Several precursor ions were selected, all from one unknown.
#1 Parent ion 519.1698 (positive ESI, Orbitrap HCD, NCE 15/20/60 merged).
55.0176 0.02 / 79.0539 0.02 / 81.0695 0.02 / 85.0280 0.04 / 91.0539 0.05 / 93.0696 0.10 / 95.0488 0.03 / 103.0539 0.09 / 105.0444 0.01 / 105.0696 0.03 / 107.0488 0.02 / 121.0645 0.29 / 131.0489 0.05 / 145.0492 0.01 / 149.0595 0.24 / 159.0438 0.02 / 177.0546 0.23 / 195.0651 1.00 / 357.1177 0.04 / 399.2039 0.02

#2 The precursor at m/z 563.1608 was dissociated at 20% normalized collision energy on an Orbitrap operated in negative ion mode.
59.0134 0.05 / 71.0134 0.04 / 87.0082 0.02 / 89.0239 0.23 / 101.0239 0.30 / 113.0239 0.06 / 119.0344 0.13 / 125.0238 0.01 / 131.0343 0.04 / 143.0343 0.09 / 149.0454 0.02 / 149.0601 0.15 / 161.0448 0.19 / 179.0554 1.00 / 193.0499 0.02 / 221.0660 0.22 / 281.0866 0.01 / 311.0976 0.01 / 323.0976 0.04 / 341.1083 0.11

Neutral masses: 518.1625 from 519.1698 as [M+H]+, 518.1626 from 563.1608 as [M+HCOO]-.
Formula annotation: C22H30O14
Note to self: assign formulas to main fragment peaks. from the [M+H]+ precursor, 195.0651 C10H11O4+, 177.0546 C10H9O3+, 149.0595 C9H9O2+, 121.0645 C8H9O+, 93.0696 C7H9+
Anyone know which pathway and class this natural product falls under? Terpenoids > Monoterpenoids
Deduced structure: C=CC1C2=CCOC(=O)C2=COC1OC1OC(COC2OC(CO)C(O)C(O)C2O)C(O)C(O)C1O
What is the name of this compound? 6'-O-beta-D-Glucosylgentiopicroside
Usual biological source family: Gentianaceae
